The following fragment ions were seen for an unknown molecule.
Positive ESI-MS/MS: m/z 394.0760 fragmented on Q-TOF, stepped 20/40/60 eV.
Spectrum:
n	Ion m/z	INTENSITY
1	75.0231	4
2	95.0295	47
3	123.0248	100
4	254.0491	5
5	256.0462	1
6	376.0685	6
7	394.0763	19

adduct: [M+H]+
formula: C21H13ClFN3O2
smiles: O=C(Nc1ccc(Cl)cc1-c1nc2ccccc2nc1O)c1cccc(F)c1
